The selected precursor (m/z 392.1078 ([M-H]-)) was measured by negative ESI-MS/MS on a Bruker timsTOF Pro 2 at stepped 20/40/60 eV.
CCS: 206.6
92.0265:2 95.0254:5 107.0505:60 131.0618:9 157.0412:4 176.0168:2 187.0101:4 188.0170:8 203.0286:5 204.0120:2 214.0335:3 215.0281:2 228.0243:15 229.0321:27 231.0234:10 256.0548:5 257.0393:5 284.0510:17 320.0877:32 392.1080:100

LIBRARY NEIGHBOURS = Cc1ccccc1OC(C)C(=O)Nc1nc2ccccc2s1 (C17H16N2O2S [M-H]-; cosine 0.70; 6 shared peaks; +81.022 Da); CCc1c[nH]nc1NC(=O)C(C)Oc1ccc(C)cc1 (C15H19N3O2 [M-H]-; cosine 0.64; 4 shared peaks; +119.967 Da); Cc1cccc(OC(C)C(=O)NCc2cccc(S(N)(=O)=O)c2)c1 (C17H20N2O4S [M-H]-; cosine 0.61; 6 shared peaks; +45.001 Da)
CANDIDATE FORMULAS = C21H19N3O3S (+0.9 ppm), C11H23ClF2N5O4P (+1.7 ppm), C18H23ClF3NOS (+2.5 ppm), C15H24NO9P (-9.6 ppm); 147 CHNOPSFCl formulas within 10 ppm
FORMULA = C21H19N3O3S
FRAGMENTS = 320.0877 C18H14N3OS-; 284.0510 C14H10N3O2S-; 107.0505 C7H7O-
SMILES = O(c1cccc(C)c1)C(C)C(=O)Nc1nc(-c2ccc3c(c2)CC(=O)N3)cs1
